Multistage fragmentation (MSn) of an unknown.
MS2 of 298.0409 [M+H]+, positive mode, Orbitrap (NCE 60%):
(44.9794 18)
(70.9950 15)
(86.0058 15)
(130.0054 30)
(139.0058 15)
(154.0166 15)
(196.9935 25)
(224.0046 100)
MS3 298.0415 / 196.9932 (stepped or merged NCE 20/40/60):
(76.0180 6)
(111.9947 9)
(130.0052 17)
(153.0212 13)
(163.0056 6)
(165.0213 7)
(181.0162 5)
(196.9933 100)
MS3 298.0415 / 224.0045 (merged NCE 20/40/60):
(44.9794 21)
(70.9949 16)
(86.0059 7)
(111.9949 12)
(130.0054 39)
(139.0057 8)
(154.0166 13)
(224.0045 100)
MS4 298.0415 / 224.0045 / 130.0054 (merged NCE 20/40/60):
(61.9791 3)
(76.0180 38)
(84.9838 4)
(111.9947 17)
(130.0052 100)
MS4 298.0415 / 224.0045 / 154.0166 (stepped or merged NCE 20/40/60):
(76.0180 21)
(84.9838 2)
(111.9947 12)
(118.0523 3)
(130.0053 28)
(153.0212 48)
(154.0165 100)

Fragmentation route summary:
C12H13ClN3O2S+, minus C3H6O2 gives C9H7ClN3S+
Candidate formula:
C12H12ClN3O2S
Proposed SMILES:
CCOC(=O)Cc1csc(Nc2ccc(Cl)cn2)n1
